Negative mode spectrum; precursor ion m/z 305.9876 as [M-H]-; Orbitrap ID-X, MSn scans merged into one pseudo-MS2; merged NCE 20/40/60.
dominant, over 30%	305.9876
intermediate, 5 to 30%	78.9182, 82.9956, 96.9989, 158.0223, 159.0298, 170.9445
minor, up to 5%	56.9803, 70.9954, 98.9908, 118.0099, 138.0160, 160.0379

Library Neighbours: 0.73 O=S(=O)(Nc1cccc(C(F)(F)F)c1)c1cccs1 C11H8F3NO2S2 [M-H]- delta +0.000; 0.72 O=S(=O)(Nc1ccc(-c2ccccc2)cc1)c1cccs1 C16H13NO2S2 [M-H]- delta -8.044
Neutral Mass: 306.9956
Formula: C12H10BrN3O2
Fragments: 170.9445 C6H4BrO-, 78.9182 Br-
Diagnostic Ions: 78.9182 = bromide
Groups: nitrile, benzene ring, aryl bromide
Name: 2-[(4-bromophenoxy)methyl]-5-(methylamino)-1,3-oxazole-4-carbonitrile
Smiles: CNc1oc(COc2ccc(Br)cc2)nc1C#N
